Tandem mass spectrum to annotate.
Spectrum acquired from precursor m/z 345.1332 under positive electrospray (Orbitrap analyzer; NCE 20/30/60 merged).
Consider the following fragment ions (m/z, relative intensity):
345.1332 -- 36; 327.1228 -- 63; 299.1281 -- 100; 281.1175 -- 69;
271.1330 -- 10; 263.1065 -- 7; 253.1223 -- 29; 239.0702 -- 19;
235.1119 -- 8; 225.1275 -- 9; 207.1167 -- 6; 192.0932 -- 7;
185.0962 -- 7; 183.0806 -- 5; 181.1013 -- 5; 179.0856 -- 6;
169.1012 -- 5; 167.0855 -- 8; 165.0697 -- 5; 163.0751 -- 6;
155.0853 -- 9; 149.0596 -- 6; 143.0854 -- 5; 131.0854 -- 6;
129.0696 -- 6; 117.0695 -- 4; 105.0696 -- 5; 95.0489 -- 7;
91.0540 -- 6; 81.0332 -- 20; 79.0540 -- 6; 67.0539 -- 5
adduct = [M+H]+
neutral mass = 344.1260
precursor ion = C19H21O6+
fragments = 327.1228 C19H19O5+; 299.1281 C18H19O4+; 281.1175 C18H17O3+; 253.1223 C17H17O2+; 81.0332 C5H5O+
neutral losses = H2O (water) to 327.1228, CH2O2 (formic acid (or H2O + CO)) to 299.1281
formula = C19H20O6
rdbe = 10
class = Organoheterocyclic compounds > Lactones > Gamma butyrolactones
np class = Terpenoids; Diterpenoids
groups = lactone; alcohol; furan
smiles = CC1C(O)C2OC(=O)C3=C2C(CCC3)C12CC(c1ccoc1)OC2=O
name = Teucrin A
